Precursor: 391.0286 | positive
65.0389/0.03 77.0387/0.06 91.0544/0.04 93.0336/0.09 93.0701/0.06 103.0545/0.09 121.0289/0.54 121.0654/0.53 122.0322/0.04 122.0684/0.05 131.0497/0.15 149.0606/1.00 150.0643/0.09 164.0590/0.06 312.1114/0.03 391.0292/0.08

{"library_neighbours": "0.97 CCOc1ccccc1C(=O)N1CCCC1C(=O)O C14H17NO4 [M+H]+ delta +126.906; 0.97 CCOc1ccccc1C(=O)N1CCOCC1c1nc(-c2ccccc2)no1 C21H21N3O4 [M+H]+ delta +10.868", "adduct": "[M+H]+", "neutral_mass": "390.0215", "formula": "C17H15BrN2O4", "smiles": "CCOc1ccccc1C(=O)Nc1cc2c(cc1Br)NC(=O)CO2", "instrument": "Bruker timsTOF Pro 2", "collision_energy": "20/40/60 eV combined", "ccs": "181.2"}
